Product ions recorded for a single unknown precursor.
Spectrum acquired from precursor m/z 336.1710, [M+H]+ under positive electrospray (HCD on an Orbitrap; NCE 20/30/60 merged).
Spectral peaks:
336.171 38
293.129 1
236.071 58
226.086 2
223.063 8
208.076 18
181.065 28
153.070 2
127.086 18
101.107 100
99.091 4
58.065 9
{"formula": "C20H21N3O2", "groups": "amide; tertiary amine; benzene ring; indole; piperazine", "smiles": "CN1CCN(C(=O)c2cc3cc(Oc4ccccc4)ccc3[nH]2)CC1", "name": "(4-methylpiperazin-1-yl)(5-phenoxy-1H-indol-2-yl)methanone"}
